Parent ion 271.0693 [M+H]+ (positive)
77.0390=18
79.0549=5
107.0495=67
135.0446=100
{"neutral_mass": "270.0616", "candidate_formulas": "C12H9F3N2O2 (+1.5 ppm), C10H6N8O2 (+2.4 ppm), C8H11N6O3P (-3.7 ppm), C7H12F2N4O3S (+8.2 ppm), C12H15ClN2OS (+9.9 ppm); 32 CHNOPSFCl formulas within 10 ppm", "formula": "C12H9F3N2O2", "diagnostic_ions": "77.0390 = phenyl", "smiles": "O=C(O)c1ccc(Cn2ccc(C(F)(F)F)n2)cc1", "instrument": "Bruker timsTOF Pro 2", "collision_energy": "stepped 20/40/60 eV", "ccs": "155.8"}
